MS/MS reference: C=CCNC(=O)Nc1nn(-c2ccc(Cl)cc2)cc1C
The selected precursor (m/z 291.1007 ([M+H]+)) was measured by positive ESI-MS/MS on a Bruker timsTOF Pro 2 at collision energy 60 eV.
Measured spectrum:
peak_mz;RA;label
111.000;0.72;C6H4Cl+
128.051;0.23;
129.058;0.18;
130.066;1.00;
138.011;0.27;
145.077;0.18;
155.061;0.80;
164.027;0.28;
